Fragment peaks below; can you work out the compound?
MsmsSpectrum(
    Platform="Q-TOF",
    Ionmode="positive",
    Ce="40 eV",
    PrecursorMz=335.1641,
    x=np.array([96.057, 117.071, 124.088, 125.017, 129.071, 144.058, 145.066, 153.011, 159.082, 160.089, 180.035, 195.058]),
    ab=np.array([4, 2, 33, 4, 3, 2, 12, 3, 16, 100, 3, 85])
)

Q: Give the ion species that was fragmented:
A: [M+H]+
Q: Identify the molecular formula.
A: C17H23ClN4O
Q: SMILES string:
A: CCn1nc(C)c(CNC2CCCc3c(OC)ccc(Cl)c32)n1
